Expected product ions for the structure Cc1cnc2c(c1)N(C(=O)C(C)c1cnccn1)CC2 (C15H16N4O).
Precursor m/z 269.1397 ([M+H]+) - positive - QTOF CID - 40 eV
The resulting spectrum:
-----
135.092 100
161.072 88
133.077 20
106.066 6
118.066 5
109.077 4
143.061 4
120.069 3
117.058 3
94.066 3
79.030 2
-----
CCS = 165.9
